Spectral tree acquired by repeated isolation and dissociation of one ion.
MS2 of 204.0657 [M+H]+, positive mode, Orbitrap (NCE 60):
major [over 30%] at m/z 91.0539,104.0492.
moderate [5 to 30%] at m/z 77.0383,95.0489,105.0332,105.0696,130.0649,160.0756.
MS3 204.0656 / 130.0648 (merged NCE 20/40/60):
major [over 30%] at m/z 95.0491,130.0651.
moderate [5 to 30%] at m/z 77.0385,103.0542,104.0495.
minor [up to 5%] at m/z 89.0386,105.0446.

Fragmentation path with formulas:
C11H10NO3+, minus C2H2O3 gives C9H8N+
FORMULA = C11H9NO3
SMILES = Cc1nc(-c2ccccc2)oc1C(=O)O
